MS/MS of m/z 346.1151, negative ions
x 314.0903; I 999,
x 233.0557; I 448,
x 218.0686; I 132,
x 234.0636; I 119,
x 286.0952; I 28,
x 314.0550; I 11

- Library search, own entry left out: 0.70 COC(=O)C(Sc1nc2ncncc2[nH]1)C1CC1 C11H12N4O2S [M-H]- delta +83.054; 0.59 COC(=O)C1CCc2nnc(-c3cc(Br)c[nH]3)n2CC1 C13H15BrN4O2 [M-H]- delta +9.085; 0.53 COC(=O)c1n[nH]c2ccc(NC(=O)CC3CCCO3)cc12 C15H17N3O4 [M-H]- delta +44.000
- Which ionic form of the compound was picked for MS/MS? [M-H]-
- What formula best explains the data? C15H17N5O5
- What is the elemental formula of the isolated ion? C15H16N5O5-
- Molecular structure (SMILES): n1(C)c(=O)c2c(nc(NCc3ccco3)n2CC(=O)OC)n(C)c1=O
- MS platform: Orbitrap ID-X
- Which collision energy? 30% (normalized)
